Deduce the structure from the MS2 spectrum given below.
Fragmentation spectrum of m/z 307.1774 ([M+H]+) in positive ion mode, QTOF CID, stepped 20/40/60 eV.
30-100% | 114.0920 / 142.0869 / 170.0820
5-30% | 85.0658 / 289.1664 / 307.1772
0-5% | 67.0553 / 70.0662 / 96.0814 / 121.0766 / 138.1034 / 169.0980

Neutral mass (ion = [M+H]+): 307.1774 - 1.0073 = 306.1701 Da.
16 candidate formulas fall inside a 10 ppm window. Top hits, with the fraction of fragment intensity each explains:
C12H23FN4O4 -0.7 ppm, 98%
C13H27N2O4P -2.4 ppm, 98%
C15H22N4O3 +3.0 ppm, 100%
C10H23ClN8O +5.8 ppm, 98%
C9H23N8O2P +6.4 ppm, 100%
Coverage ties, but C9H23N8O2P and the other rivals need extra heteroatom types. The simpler C15H22N4O3 is right (+3.0 ppm; RDBE 7).
Fragment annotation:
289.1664 C15H21N4O2+, loss of water (H2O)
170.0820 C8H12NO3+, loss of C7H11N3
142.0869 C7H12NO2+, loss of C8H11N3O
114.0920 C6H12NO+, loss of C9H11N3O2
85.0658 C5H9O+, loss of C10H14N4O2
ID: Cc1nccnc1CCNC(=O)CN1CCCCC(O)C1=O  FORMULA: C15H22N4O3
